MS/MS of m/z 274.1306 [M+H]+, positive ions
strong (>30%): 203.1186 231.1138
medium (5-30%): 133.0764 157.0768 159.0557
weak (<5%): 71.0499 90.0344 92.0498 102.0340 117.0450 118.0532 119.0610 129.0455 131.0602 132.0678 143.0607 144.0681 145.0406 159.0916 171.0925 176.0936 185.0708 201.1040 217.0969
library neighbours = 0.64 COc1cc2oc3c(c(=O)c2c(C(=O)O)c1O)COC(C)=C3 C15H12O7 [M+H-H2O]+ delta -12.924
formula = C13H15N5O2
smiles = Cn1nnnc1-c1cccc(NC(=O)C2CCCO2)c1
instrument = Bruker timsTOF Pro 2
collision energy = 40 eV
ccs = 165.1
